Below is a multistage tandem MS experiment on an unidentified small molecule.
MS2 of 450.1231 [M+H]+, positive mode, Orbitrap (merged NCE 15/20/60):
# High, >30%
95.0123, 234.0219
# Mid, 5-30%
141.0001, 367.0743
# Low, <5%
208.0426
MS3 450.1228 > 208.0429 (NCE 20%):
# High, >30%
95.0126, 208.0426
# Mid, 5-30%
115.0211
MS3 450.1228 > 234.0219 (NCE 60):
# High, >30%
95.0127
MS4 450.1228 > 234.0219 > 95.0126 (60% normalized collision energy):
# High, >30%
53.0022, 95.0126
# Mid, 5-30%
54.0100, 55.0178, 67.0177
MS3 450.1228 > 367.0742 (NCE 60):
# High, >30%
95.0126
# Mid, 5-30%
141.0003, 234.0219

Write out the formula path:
C22H20N5O4S+ -(C12H10N4O2)-> C10H10NO2S+
C22H20N5O4S+ -(C11H12N4O)-> C11H8NO3S+ -(C6H5NOS)-> C5H3O2+
C22H20N5O4S+ -(C3H5N3)-> C19H15N2O4S+
FORMULA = C22H19N5O4S
SMILES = Cc1cc(NC(=O)c2ccco2)sc1C(=O)NC(C(=O)Nc1cn[nH]c1)c1ccccc1
